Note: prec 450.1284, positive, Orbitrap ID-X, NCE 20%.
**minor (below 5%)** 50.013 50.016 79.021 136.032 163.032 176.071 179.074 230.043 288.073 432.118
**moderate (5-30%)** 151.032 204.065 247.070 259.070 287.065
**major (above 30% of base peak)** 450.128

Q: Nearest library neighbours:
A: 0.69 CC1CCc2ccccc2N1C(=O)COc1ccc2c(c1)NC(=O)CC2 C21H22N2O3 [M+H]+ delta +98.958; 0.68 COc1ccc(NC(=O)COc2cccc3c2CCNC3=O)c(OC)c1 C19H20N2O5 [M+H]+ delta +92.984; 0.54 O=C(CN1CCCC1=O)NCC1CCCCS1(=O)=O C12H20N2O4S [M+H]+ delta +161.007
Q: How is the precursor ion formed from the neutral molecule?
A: [M+H]+
Q: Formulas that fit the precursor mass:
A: C24H20FN3O3S (+0.4 ppm), C13H26Cl2F5N5S (+1.1 ppm), C12H29ClN7O3PS2 (+2.6 ppm), C14H21FN7O7P (-2.9 ppm); 137 CHNOPSFCl formulas within 5 ppm
Q: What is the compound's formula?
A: C24H20FN3O3S
Q: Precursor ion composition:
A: C24H21FN3O3S+
Q: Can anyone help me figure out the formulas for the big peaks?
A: 288.073 C15H13FN2OS+, 287.065 C15H12FN2OS+, 259.070 C14H12FN2S+, 247.070 C13H12FN2S+, 204.065 C11H10NO3+, 151.032 C7H7N2S+
Q: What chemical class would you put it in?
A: Organoheterocyclic compounds > Isoquinolines and derivatives > Isoquinolones and derivatives
Q: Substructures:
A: amide, lactam, benzene ring, thiophene, aryl fluoride
Q: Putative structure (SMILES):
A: O=C1NCCc2c(OCC(=O)N3N=C(c4cccs4)CC3c3ccc(F)cc3)cccc21
